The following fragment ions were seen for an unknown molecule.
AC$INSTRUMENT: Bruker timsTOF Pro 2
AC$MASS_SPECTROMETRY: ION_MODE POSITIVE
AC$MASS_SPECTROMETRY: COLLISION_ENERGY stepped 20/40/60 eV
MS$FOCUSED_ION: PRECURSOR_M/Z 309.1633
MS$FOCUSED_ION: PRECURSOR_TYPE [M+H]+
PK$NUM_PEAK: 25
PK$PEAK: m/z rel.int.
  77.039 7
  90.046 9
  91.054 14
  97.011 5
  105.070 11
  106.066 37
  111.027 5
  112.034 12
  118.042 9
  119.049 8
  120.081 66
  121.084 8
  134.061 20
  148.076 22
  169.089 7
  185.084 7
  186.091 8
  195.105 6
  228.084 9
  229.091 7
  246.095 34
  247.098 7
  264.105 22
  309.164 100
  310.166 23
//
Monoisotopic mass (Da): 308.1558
How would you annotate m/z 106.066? C7H8N+
Predicted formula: C16H24N2O2S
In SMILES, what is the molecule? OC1(CNC(=O)c2ccc(CN(C)C)cc2)CCSCC1
